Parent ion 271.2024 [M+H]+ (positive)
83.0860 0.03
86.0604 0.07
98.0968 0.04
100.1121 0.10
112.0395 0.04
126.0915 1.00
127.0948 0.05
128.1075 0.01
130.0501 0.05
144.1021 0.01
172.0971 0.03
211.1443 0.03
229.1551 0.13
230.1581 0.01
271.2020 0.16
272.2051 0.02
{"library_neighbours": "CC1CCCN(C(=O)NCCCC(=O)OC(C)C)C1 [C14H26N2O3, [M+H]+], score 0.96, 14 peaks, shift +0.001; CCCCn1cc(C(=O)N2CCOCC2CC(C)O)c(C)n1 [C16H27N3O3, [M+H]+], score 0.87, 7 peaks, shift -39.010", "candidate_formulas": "C14H26N2O3 (+2.9 ppm), C12H23FN6 (-6.3 ppm), C7H23FN8O2 (+8.6 ppm); 4 CHNOPSFCl formulas within 10 ppm", "formula": "C14H26N2O3", "neutral_losses": "C3H6 (propene) to 229.1551", "smiles": "CC(C)OC(=O)CCCNC(=O)N1CCCCCC1", "instrument": "Bruker timsTOF Pro 2", "collision_energy": "20 eV", "ccs": "169.0"}
